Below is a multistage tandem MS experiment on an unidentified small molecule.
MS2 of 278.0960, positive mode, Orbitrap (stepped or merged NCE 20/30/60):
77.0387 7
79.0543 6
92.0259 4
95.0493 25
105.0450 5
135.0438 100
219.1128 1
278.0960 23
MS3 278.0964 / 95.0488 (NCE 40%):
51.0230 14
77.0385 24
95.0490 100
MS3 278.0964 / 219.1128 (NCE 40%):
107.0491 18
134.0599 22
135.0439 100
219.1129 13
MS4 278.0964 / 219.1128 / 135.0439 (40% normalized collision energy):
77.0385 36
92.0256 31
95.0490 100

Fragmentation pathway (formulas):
C13H16N3O2S+, minus C7H9N3OS gives C6H7O+
C13H16N3O2S+, minus CHNS gives C12H15N2O2+, minus C4H8N2 gives C8H7O2+
{"adduct": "[M+H]+", "formula": "C13H15N3O2S", "smiles": "CCCc1nnc(NC(=O)c2ccccc2OC)s1"}
